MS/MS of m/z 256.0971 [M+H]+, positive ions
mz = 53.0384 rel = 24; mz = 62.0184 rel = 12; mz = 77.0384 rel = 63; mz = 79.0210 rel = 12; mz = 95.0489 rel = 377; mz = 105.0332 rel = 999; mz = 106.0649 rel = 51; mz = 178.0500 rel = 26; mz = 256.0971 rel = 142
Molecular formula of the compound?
C15H13NO3
What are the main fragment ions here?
106.0649 C7H8N+, 105.0332 C7H5O+, 77.0384 C6H5+
For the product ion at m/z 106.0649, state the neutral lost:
C8H6O3
Molecular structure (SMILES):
c1cc2n(c1C(=O)c1ccccc1)CCC2C(=O)O
Common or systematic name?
Ketorolac
Instrument:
Orbitrap ID-X
Energy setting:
NCE 20/30/60 merged
